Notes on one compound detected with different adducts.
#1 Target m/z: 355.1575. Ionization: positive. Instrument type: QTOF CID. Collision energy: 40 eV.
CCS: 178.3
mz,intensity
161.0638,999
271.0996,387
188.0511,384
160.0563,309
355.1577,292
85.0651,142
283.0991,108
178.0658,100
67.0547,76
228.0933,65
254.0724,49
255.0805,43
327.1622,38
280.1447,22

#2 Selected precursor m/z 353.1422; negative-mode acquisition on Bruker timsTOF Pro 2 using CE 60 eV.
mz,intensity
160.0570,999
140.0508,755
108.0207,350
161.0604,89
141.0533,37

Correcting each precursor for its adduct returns 354.1502 from 355.1575 as [M+H]+; 354.1495 from 353.1422 as [M-H]-.
Formula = C19H19FN4O2
Fragments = from the [M+H]+ precursor, 271.0996 C14H12FN4O+; 188.0511 C11H7FNO+; 161.0638 C10H8FN+; 160.0563 C10H7FN+; 85.0651 C5H9O+
Smiles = Cc1cc(C(=O)Nc2cnn(CC3CCCO3)c2)c2ccc(F)cc2n1
